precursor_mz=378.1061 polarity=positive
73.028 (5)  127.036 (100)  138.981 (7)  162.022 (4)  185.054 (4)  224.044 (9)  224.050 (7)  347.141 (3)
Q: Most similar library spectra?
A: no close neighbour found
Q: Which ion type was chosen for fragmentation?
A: [M+Na]+
Q: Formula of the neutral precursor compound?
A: C16H19F2N3O2S
Q: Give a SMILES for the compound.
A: c1(F)cc(F)ccc1C(CC)Sc1n[nH]c(=O)n1CC1CCCO1
Q: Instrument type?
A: Bruker timsTOF Pro 2
Q: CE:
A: 40 eV
Q: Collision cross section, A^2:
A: 188.6
